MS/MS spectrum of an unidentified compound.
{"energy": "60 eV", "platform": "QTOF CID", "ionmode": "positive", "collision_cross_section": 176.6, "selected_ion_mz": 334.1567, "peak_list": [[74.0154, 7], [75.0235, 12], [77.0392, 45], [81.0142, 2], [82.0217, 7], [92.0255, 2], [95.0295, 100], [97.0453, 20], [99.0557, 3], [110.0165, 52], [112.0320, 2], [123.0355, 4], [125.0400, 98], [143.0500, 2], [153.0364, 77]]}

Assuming [M+H]+, subtracting the adduct gives 334.1567 - 1.0073 = 333.1494 Da for the neutral.
Q: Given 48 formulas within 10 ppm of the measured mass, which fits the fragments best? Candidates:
C10H20FN9OS -0.4 ppm, 100%
C17H20FN3O3 +1.7 ppm, 100%
C14H21F2N3O4 -1.8 ppm, 100%
C10H17F2N9O2 +6.3 ppm, 100%
Equal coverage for C17H20FN3O3 and C14H21F2N3O4 in the MS/MS; the formula we report is C17H20FN3O3 (+1.7 ppm, RDBE 9).
Fragments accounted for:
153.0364 C8H6FO2+, loss of C9H15N3O
125.0400 C7H6FO+, loss of C10H15N3O2
99.0557 C4H7N2O+, loss of C13H14FNO2
97.0453 C6H6F+, loss of C11H15N3O3
95.0295 C6H4F+, loss of C11H17N3O3
82.0217 C5H3F+, loss of C12H18N3O3
75.0235 C6H3+, loss of C11H18FN3O3
Putative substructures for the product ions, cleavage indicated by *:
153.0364 *C(=O)c1ccc(F)c(OC)c1
125.0400 *c1ccc(F)c(OC)c1
99.0557 *Cc1nnc(C)o1
97.0453 *c1ccc(F)c(*)c1
Formula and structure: C17H20FN3O3; Fc1ccc(C(=O)NC2CCC(Cc3nnc(C)o3)C2)cc1OC
